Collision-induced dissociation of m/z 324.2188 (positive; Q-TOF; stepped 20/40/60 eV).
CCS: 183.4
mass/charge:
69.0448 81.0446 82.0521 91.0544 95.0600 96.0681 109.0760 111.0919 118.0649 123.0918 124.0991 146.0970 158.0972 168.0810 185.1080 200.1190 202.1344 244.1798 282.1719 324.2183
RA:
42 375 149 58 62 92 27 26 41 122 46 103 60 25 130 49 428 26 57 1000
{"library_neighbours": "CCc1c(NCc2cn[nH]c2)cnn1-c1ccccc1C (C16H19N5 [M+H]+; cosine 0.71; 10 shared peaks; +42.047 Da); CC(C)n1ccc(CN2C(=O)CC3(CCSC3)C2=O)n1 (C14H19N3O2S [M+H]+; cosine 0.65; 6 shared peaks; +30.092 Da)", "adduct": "[M+H]+", "neutral_mass": "323.2110", "candidate_formulas": "C16H34FNS2 (-0.5 ppm), C19H25N5 (+1.6 ppm), C16H26FN5O (-1.9 ppm), C15H33NO4S (-4.7 ppm); 17 CHNOPSFCl formulas within 10 ppm", "formula": "C19H25N5", "precursor_ion": "C19H26N5+", "name": "5-ethyl-1-(2-methylphenyl)-N-{[1-(propan-2-yl)-1H-imidazol-5-yl]methyl}-1H-pyrazol-4-amine", "smiles": "CCc1c(NCc2cncn2C(C)C)cnn1-c1ccccc1C"}
